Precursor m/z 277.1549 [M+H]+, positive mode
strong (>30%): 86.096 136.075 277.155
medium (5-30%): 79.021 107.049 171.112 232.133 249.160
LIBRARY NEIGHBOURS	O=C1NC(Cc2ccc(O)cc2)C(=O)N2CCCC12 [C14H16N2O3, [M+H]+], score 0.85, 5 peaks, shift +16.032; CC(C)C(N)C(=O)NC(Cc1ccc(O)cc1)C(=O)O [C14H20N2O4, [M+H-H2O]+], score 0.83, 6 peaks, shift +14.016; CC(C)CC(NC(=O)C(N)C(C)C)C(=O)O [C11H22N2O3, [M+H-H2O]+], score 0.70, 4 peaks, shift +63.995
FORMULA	C15H20N2O3
SMILES	CC(C)CC1NC(=O)C(Cc2ccc(O)cc2)NC1=O
NAME	cyclo(L-Tyr-L-Leu)
INSTRUMENT	Orbitrap ID-X
COLLISION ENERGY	20% (normalized)
